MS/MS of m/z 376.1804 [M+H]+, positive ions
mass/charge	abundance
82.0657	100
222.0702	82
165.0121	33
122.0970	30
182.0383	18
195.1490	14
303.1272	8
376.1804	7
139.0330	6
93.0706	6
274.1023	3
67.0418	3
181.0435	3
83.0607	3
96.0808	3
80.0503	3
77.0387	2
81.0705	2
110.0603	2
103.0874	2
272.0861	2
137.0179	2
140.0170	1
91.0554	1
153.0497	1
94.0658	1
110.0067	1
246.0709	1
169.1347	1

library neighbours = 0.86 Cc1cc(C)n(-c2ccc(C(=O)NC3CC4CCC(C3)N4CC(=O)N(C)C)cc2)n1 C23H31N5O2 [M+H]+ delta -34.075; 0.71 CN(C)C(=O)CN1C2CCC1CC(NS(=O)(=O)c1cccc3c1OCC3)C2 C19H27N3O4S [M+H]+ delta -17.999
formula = C18H25N5O2S
rdbe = 9
smiles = Cc1cn2cc(C(=O)NC3CC4CCC(C3)N4CC(=O)N(C)C)sc2n1
instrument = Bruker timsTOF Pro 2
collision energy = 40 eV
ccs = 200.4
